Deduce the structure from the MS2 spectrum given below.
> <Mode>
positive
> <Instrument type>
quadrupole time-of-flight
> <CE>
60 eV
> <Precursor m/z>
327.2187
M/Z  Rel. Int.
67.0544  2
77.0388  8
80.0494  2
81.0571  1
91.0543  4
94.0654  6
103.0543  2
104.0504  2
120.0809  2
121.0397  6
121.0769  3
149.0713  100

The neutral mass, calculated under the [M+H]+ assumption, is 327.2187 - 1.0073 = 326.2114 Da.
A 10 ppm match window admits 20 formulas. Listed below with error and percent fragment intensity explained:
C16H27FN4O2 -1.2 ppm, 100%
C19H26N4O +2.3 ppm, 100%
C17H31N2O2P -2.7 ppm, 100%
C12H23FN10 +7.1 ppm, 100%
C16H30N4OS -8.0 ppm, 100%
Both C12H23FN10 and C19H26N4O rationalize the MS/MS pattern to the same extent, and the correct formula is C19H26N4O (+2.3 ppm, RDBE 9).
With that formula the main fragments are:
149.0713 C8H9N2O+, loss of C11H18N2
121.0397 C6H5N2O+, loss of C13H22N2
91.0543 C7H7+, loss of C12H20N4O; benzyl/tropylium
77.0388 C6H5+, loss of C13H22N4O; phenyl
Product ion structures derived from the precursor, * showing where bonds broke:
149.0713 *C(=O)c1n[nH]c2c1CCCC2
77.0388 *c1ccc(*)cc1
Correct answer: CC(C)c1ccc(C(N)CNC(=O)c2n[nH]c3c2CCCC3)cc1 with formula C19H26N4O
